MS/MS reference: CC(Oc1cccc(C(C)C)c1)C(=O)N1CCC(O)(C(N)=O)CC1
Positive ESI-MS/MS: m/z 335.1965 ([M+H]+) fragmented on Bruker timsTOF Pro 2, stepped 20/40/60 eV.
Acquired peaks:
335.197 ... 1.00 C18H27N2O4+ | 163.113 ... 0.49 C11H15O+ | 145.098 ... 0.32 C6H13N2O2+ | 91.055 ... 0.29 C7H7+ | 171.114 ... 0.28 C8H15N2O2+ | 125.072 ... 0.19 C6H9N2O+ | 121.066 ... 0.16 C8H9O+ | 119.087 ... 0.14 C9H11+ | 199.109 ... 0.14 C9H15N2O3+ | 100.077 ... 0.10 C5H10NO+ | 98.061 ... 0.09 C5H8NO+
CCS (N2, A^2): 185.1
